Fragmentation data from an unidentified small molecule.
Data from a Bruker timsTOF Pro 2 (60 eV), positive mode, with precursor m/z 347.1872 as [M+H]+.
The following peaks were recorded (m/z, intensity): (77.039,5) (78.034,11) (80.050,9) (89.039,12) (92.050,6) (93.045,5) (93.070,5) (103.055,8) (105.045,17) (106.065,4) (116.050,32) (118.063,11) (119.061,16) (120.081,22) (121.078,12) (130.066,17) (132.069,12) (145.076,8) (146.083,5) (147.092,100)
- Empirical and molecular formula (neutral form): C21H22N4O
- Report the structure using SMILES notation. c1c(N2CCCC2)ccnc1C(=O)N(CC=C)Cc1cccc(C#N)c1
